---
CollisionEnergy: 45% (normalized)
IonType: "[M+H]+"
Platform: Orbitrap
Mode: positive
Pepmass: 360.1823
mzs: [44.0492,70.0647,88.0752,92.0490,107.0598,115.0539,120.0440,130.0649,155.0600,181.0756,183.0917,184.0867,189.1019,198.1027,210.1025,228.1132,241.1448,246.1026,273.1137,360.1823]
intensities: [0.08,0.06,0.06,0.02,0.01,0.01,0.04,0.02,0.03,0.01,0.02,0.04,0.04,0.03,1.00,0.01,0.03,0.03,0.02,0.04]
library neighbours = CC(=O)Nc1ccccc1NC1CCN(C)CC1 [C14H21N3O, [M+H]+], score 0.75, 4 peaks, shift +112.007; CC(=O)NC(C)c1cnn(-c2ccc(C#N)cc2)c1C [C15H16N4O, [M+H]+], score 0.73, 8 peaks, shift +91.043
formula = C21H21N5O
precursor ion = C21H22N5O+
fragments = 241.1448 C14H17N4+, 210.1025 C13H12N3+, 189.1019 C11H13N2O+, 184.0867 C11H10N3+, 120.0440 C7H6NO+, 70.0647 C4H8N+, 44.0492 C2H6N+
smiles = C(=O)(Cc1cccnc1)N(C)C1CN(c2ccc(-c3ccccc3)nn2)C1
